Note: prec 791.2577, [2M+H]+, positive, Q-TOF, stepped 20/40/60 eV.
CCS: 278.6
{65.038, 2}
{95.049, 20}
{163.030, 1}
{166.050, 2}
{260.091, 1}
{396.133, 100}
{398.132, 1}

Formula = C19H17F4N3O2
Smiles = FC(F)(F)C1(c2nc(-c3ccc(F)cc3)no2)CCN(C(=O)C#CC(C)C)C1
